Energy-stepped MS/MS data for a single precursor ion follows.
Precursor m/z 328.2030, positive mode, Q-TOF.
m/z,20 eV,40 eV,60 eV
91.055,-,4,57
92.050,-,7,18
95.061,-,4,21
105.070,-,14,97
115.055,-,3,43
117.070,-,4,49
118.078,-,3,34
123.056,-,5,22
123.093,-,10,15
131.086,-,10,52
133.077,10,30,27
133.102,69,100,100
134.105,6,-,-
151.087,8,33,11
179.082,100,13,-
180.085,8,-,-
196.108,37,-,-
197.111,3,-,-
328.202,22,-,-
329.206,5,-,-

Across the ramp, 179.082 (C9H11N2O2+) is the base peak at the low end and 133.102 (C10H13+) at the high end.
Adduct	[M+H]+
Fragments	196.108 C9H14N3O2+; 179.082 C9H11N2O2+; 151.087 C8H11N2O+; 133.102 C10H13+; 133.077 C8H9N2+; 131.086 C10H11+; 123.093 C7H11N2+; 123.056 C6H7N2O+
Formula	C19H25N3O2
Smiles	Cc1cc(C)cc(C(C)NC(=O)c2cn(C)nc2C2CCOC2)c1
